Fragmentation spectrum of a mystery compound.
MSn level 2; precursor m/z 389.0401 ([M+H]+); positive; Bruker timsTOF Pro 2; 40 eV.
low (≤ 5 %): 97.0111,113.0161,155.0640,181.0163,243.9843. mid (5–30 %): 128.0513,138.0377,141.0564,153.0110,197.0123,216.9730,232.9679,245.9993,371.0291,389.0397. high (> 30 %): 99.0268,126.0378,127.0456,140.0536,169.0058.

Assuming [M+H]+, what neutral mass results? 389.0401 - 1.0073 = 388.0328 Da.
Of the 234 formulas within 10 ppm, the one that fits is C15H17ClN2O4S2 (+2.6 ppm, RDBE 8).
Major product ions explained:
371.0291 C15H16ClN2O3S2+, loss of water (H2O)
169.0058 C8H6ClO2+, loss of C7H12N2O2S2
140.0536 C7H10NS+, loss of C8H8ClNO4S
127.0456 C6H9NS+, loss of C9H9ClNO4S
126.0378 C6H8NS+, loss of C9H10ClNO4S
Explained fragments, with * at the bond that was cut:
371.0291 *C(=O)c1cc(S(=O)(=O)NCCc2sc(C)nc2C)cc(C)c1Cl
169.0058 *c1cc(C)c(Cl)c(C(=O)O)c1
140.0536 *CCc1sc(C)nc1C
127.0456 *Cc1sc(C)nc1C
Confirmed: Cc1nc(C)c(CCNS(=O)(=O)c2cc(C)c(Cl)c(C(=O)O)c2)s1 (C15H17ClN2O4S2).
